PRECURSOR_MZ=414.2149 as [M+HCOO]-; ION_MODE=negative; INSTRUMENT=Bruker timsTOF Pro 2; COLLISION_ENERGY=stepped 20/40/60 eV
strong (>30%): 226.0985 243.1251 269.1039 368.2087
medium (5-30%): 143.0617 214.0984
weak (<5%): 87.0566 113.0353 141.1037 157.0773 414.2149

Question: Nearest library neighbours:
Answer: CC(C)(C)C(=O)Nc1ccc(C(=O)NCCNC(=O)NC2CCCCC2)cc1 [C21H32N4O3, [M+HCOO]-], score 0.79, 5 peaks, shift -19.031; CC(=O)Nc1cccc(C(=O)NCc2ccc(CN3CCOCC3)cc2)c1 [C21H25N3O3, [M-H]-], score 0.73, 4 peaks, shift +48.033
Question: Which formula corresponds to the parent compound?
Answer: C20H27N5O2
Question: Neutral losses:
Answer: CH2O2 (formic acid from the adduct) to 368.2087
Question: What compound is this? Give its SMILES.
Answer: c1cc(-c2ccn[nH]2)ccc1CNC(=O)CCNC(=O)NC1CCCCC1
Question: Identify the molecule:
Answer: 3-[(cyclohexylcarbamoyl)amino]-N-{[4-(1H-pyrazol-5-yl)phenyl]methyl}propanamide
